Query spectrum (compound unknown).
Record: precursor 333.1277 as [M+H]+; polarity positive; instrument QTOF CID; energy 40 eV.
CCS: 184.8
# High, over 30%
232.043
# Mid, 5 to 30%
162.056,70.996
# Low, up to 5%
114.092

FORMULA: C17H20N2O3S
GROUPS: ester; alcohol; methoxy; tertiary amine; benzene ring; piperidine; thiazole
NAME: methyl 4-{4-[(4-hydroxypiperidin-1-yl)methyl]-1,3-thiazol-2-yl}benzoate
SMILES: COC(=O)c1ccc(-c2nc(CN3CCC(O)CC3)cs2)cc1
